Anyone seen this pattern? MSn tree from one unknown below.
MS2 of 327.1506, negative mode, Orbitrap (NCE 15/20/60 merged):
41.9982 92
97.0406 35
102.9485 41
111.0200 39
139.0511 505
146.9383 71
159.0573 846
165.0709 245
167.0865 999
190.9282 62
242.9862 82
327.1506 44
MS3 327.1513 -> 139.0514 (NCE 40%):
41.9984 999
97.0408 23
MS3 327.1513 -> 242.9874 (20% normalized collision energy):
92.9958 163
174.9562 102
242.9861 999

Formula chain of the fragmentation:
C19H20FN2O2- -(C13H13F)-> C6H7N2O2-
Question: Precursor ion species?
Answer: [M-H]-
Question: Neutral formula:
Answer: C19H21FN2O2
Question: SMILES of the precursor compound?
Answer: CC(NC(=O)C(c1ccccc1)c1ccccc1)C(=O)NCCF
